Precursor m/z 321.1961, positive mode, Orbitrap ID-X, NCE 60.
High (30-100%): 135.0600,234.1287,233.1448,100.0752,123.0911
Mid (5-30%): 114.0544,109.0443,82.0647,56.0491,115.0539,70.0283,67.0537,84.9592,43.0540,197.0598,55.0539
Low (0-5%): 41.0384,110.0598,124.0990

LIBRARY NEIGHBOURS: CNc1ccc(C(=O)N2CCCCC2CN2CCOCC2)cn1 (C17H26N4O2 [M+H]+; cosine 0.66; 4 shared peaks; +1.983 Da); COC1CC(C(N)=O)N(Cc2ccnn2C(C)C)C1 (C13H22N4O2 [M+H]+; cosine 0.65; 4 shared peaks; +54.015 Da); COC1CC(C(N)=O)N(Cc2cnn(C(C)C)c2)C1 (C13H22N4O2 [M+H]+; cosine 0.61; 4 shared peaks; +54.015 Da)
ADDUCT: [M+H]+
CANDIDATE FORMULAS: C21H24N2O (-0.1 ppm), C13H26ClFN6 (-1.0 ppm), C18H25FN2O2 (-3.7 ppm), C16H24F4N2 (+3.9 ppm); 9 CHNOPSFCl formulas within 5 ppm
FORMULA: C18H25FN2O2
FRAGMENTS: 234.1287 C14H17FNO+, 233.1448 C14H18FN2+, 135.0600 C9H8F+, 123.0911 C7H11N2+, 100.0752 C5H10NO+
RDBE: 7
SMILES: CC(C)C(=O)NCC(Cc1cccc(F)c1)N1CCCCC1=O
